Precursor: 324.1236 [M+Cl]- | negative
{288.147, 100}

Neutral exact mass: 289.1539. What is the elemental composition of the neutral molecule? C14H19N5O2. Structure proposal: CC(C)(O)C(C)(C)NC(=O)c1ccc(-n2cncn2)nc1. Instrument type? Orbitrap ID-X. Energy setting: NCE 20%.
